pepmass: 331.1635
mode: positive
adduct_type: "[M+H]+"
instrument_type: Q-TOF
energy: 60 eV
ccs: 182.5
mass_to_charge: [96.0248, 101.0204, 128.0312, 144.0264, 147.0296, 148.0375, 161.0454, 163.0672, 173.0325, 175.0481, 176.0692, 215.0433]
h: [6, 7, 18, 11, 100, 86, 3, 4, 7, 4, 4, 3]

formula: C16H21F3N2O2
fragments: 175.0481 C7H6F3N2+, 173.0325 C7H4F3N2+, 148.0375 C6H5F3N+, 147.0296 C6H4F3N+, 128.0312 C6H4F2N+
groups: amide; alcohol; pyridine; trifluoromethyl
smiles: OC(C)(CNC(=O)c1ccncc1C(F)(F)F)C1CCCCC1
